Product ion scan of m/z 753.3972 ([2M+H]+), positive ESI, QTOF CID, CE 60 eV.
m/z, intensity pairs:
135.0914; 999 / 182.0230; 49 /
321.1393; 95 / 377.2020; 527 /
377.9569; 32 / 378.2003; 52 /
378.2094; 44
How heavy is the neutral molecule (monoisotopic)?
376.1933
Neutral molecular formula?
C19H28N4O2S
Putative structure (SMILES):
CN(C)c1ccncc1CNCc1ccccc1S(=O)(=O)NC(C)(C)C
Which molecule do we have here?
N-tert-butyl-2-[({[4-(dimethylamino)pyridin-3-yl]methyl}amino)methyl]benzene-1-sulfonamide
